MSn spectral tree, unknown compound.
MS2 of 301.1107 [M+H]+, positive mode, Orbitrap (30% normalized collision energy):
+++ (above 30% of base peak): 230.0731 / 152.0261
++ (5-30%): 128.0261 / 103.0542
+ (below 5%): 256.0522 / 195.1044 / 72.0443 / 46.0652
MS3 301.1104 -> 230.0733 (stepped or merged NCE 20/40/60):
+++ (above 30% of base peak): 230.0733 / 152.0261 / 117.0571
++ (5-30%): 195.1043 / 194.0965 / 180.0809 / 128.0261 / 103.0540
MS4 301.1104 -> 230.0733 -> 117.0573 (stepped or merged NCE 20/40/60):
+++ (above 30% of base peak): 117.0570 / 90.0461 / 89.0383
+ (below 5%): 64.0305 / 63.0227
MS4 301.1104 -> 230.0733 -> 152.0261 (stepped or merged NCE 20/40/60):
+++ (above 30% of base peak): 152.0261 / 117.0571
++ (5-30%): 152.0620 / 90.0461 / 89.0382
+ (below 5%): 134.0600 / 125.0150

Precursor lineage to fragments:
C17H18ClN2O+ -(C3H5NO)-> C14H13ClN+ -(C6H6Cl)-> C8H7N+
C17H18ClN2O+ -(C3H5NO)-> C14H13ClN+ -(C6H6)-> C8H7ClN+
1. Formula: C17H17ClN2O
2. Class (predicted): Benzoxazines
3. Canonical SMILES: C(C)N=C1Nc2ccc(Cl)cc2C(C)(c2ccccc2)O1
